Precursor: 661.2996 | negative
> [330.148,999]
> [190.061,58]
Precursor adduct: [2M-H]-. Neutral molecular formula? C17H21N3O4. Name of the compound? 1-{[(3-methyl-2-oxo-2,3-dihydro-1H-1,3-benzodiazol-5-yl)formamido]methyl}cyclohexane-1-carboxylic acid. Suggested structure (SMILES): Cn1c(=O)[nH]c2ccc(C(=O)NCC3(C(=O)O)CCCCC3)cc21. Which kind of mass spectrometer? Bruker timsTOF Pro 2. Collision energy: 40 eV. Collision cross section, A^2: 242.2.
